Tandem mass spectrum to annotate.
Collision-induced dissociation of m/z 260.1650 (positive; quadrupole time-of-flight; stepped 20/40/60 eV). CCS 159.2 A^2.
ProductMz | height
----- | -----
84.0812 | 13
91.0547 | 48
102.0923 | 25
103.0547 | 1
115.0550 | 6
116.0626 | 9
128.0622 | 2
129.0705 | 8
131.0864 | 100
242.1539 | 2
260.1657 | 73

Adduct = [M+H]+
Formula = C16H21NO2
Smiles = O=C(C1CCCc2ccccc21)N1CCC(O)CC1
